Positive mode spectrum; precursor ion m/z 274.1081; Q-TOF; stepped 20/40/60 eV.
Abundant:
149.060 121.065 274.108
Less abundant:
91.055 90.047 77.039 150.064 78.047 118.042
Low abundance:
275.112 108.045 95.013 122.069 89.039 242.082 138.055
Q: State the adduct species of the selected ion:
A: [M+H]+
Q: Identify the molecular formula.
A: C15H15NO4
Q: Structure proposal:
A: COC(=O)c1ccc(CN(C)C(=O)c2ccco2)cc1
